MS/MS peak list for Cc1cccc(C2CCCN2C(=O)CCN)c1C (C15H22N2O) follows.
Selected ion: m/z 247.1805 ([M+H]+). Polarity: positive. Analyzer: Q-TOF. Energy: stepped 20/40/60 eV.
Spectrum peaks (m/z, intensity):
# ABUNDANT [30-100%]
159.1172 247.1811 129.0704
# LESS ABUNDANT [5-30%]
144.0939 230.1543 176.1438 131.0859 119.0861 128.0623 105.0703 218.1547 91.0548 117.0704 115.0547 143.0862
# LOW ABUNDANCE [0-5%]
157.1013 116.0615 127.0545 142.0783 96.0813
